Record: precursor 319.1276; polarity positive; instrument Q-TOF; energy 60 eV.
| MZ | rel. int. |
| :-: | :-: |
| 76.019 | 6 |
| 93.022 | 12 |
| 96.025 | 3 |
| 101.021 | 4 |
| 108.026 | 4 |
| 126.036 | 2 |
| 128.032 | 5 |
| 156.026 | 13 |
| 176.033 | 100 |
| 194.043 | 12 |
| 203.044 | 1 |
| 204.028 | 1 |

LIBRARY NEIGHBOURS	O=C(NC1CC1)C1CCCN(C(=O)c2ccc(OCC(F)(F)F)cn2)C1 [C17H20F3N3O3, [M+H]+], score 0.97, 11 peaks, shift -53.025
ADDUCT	[M+H]+
NEUTRAL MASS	318.1191
CANDIDATE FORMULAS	C11H18F4N2O4 (+0.2 ppm), C14H17F3N2O3 (+3.8 ppm), C8H18F3N6O2P (+7.0 ppm), C14H20ClF5 (+9.3 ppm); 58 CHNOPSFCl formulas within 10 ppm
FORMULA	C14H17F3N2O3
FRAGMENTS	176.033 C7H5F3NO+; 101.021 C2H4F3O+
GROUPS	amide, pyridine, trifluoromethyl
SMILES	CCC1(CNC(=O)c2ccc(OCC(F)(F)F)cn2)COC1
